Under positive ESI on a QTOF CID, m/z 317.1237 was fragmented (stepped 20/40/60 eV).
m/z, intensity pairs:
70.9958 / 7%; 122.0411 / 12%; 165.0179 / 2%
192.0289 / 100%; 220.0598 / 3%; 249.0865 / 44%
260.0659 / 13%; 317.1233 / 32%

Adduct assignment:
[M+H]+
What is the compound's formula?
C16H17FN4S
Groups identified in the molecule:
secondary amine, benzene ring, pyrazole, thiazole, aryl fluoride
Structure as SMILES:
CC(Cn1cccn1)NCc1csc(-c2ccc(F)cc2)n1
